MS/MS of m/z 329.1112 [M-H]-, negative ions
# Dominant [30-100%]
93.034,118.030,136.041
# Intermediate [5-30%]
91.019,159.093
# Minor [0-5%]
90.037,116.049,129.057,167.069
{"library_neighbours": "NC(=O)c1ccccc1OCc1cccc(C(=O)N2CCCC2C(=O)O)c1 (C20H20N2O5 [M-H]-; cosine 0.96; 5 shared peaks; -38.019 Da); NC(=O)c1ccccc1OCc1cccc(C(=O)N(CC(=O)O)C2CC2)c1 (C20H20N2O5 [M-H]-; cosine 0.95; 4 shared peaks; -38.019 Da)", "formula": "C18H16F2N2O2", "precursor_ion": "C18H15F2N2O2-", "fragments": "159.093 C10H11N2-; 136.041 C7H6NO2-; 118.030 C7H4NO-; 93.034 C6H5O-; 91.019 C6H3O-", "smiles": "C(Cc1c[nH]c2ccccc12)NC(=O)c1ccccc1OC(F)F", "instrument": "Bruker timsTOF Pro 2", "collision_energy": "60 eV", "ccs": "170.7"}
